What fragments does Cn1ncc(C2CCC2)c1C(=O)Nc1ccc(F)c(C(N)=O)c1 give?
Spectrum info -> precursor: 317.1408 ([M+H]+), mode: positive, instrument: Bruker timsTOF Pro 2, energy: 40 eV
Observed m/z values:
230.0730, 1.000 "C12H9FN3O+"; 164.0148, 0.376 "C8H3FNO2+"; 246.0680, 0.363 "C12H9FN3O2+"; 135.0558, 0.323 "C7H7N2O+"; 135.0922, 0.230 "C8H11N2+"; 109.0767, 0.202; 109.0403, 0.165; 133.0766, 0.146; 272.0836, 0.140 "C14H11FN3O2+"; 258.0682, 0.115 "C13H9FN3O2+"; 95.0610, 0.105; 161.0711, 0.080 "C9H9N2O+"
